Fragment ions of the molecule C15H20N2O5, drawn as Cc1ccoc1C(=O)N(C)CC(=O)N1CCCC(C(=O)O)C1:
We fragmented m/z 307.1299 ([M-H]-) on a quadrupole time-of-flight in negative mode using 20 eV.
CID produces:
strong (>30%): 128.0714 [C6H10NO2-] 181.0983 [C9H13N2O2-] 307.1294 [C15H19N2O5-]
medium (5-30%): 166.0742 263.1400 [C14H19N2O3-]
weak (<5%): 81.0336 [C5H5O-]
Collision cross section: 193.4
